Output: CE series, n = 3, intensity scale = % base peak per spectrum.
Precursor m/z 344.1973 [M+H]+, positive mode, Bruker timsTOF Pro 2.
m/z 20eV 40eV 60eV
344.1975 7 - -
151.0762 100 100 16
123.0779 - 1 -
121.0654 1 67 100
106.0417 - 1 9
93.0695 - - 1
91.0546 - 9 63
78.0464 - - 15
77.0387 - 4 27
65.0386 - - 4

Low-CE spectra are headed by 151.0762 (C9H11O2+); high-CE spectra are headed by 121.0654 (C8H9O+).
{"formula": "C19H25N3O3", "smiles": "COc1ccc(CNc2cccnc2N2CCC(O)CC2)c(OC)c1", "name": "1-(3-{[(2,4-dimethoxyphenyl)methyl]amino}pyridin-2-yl)piperidin-4-ol"}
